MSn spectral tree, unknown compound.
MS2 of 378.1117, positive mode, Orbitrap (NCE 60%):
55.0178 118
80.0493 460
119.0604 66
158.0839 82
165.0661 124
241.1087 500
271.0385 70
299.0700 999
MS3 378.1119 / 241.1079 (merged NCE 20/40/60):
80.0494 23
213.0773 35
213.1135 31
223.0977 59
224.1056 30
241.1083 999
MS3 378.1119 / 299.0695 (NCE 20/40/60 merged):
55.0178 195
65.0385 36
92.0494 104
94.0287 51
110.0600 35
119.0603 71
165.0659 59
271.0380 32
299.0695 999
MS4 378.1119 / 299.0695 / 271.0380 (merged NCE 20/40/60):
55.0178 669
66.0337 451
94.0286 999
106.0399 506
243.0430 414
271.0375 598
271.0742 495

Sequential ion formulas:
C20H17ClN5O+, minus C7H4ClN gives C13H13N4O+
C20H17ClN5O+, minus C5H5N gives C15H12ClN4O+, minus C2H4 gives C13H8ClN4O+
- Precursor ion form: [M+H]+
- Which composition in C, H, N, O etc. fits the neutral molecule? C20H16ClN5O
- Suggested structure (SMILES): O=C1CCCC2=C1C(c1ccccc1Cl)N1NC(c3ccncc3)=NC1=N2
